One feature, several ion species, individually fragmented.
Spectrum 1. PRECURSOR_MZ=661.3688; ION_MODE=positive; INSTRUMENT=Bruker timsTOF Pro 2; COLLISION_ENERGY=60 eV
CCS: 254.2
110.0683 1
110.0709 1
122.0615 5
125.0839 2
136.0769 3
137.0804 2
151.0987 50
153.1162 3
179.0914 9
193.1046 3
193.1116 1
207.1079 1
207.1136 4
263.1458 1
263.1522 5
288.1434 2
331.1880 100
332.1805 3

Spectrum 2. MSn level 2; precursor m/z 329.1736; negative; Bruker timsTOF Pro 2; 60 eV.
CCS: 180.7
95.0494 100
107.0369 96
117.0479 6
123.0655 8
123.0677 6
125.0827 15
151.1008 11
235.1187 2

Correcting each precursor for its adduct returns 330.1808 from 661.3688 as [2M+H]+, 330.1809 from 329.1736 as [M-H]-.
Which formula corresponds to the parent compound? C16H22N6O2. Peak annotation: from the [2M+H]+ precursor, 331.1880 C16H23N6O2+; 207.1136 C11H15N2O2+; 179.0914 C8H11N4O+; 151.0987 C7H11N4+; 122.0615 C7H8NO+. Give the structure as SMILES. COc1ncccc1CCNC(=O)C1Cn2c(C)nnc2CN1C.
